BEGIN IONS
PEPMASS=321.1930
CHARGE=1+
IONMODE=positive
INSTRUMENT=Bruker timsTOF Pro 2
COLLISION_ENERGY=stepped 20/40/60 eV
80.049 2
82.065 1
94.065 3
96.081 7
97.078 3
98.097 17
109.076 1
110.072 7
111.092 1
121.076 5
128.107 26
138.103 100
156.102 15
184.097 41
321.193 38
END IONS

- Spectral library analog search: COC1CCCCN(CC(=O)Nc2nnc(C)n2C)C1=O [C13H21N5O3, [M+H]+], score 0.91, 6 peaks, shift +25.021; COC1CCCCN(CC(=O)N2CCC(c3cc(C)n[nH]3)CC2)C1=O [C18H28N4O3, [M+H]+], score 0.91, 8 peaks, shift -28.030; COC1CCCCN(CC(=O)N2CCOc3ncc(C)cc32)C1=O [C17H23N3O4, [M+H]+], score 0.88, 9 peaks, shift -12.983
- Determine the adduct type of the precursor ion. [M+H]+
- Formulas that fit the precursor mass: C14H29N2O4P (-2.4 ppm), C16H24N4O3 (+2.8 ppm), C14H21FN8 (-5.0 ppm); 19 CHNOPSFCl formulas within 10 ppm
- Molecular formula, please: C16H24N4O3
- Functional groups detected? amide, lactam, methoxy, pyrazole
- Name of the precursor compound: 2-(3-methoxy-2-oxoazepan-1-yl)-N-{2-methyl-2H,4H,5H,6H-cyclopenta[c]pyrazol-3-yl}acetamide
- SMILES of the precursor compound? COC1CCCCN(CC(=O)Nc2c3c(nn2C)CCC3)C1=O
